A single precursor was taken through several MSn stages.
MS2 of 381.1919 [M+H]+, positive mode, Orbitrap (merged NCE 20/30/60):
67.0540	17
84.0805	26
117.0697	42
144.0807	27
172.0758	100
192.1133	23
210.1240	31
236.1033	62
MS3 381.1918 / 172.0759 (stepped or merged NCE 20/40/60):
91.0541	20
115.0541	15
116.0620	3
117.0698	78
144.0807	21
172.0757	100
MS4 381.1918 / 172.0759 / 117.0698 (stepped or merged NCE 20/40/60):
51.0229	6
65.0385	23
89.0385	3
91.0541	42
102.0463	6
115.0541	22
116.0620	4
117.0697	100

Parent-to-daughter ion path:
C21H25N4O3+, minus C10H15N3O2 gives C11H10NO+, minus C2HNO gives C9H9+
1. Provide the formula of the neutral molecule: C21H24N4O3
2. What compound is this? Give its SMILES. c1(C(=O)N2CCC(n3ncc(C(=O)O)c3C)CC2)cc2c(C)cc(C)cc2[nH]1
